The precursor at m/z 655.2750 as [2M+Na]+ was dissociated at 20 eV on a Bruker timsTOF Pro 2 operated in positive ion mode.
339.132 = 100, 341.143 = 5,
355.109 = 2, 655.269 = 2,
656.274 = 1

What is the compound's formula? C17H20N2O4
